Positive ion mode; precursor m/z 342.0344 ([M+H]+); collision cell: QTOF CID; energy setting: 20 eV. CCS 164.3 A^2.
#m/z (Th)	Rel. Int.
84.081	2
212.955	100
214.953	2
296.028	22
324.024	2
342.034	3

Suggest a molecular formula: C14H16BrNO4. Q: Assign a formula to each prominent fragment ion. 296.028 C13H15BrNO2+, 212.955 C8H6BrO2+. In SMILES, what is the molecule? O=C(O)C1(NC(=O)c2cc(OC)ccc2Br)CCCC1.
